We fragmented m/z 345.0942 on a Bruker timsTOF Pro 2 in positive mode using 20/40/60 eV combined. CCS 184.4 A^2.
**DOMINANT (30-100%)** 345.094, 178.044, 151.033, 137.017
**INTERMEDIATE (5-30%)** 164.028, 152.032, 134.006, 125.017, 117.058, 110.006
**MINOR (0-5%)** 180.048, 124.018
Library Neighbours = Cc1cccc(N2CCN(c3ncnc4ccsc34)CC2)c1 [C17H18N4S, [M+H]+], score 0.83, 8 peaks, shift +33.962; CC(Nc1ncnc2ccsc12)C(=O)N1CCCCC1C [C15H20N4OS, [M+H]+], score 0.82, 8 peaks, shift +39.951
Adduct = [M+H]+
Formula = C17H17ClN4S
Fragments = 178.044 C8H8N3S+, 137.017 C6H5N2S+, 117.058 C8H7N+
Smiles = Cc1ccc(Cl)cc1N1CCN(c2ncnc3sccc23)CC1
